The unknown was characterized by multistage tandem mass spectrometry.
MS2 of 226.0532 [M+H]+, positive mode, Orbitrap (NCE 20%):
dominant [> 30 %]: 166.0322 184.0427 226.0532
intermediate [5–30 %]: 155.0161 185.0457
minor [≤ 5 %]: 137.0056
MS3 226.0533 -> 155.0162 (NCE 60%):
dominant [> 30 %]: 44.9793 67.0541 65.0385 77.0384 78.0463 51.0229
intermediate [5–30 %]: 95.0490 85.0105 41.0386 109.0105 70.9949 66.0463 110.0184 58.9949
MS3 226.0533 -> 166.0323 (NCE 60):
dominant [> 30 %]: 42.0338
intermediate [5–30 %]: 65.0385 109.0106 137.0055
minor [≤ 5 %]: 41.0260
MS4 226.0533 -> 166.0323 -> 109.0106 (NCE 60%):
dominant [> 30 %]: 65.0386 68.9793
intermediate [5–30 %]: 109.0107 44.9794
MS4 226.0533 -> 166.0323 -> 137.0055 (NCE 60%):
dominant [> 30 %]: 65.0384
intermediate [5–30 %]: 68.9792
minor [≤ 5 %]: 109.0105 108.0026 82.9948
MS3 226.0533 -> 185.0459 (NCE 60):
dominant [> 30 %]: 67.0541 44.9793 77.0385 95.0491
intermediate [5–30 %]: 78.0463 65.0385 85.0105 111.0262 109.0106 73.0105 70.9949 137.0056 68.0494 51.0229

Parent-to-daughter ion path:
C10H12NO3S+ -(C3H5NO)-> C7H7O2S+
C10H12NO3S+ -(C2H4O2)-> C8H8NOS+ -(C2H3NO)-> C6H5S+
C10H12NO3S+ -(C2H4O2)-> C8H8NOS+ -(CH3N)-> C7H5OS+
Question: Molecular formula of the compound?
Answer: C10H11NO3S
Question: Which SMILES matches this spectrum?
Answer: C(=O)(O)c1cc2c(s1)CCN(C(C)=O)C2
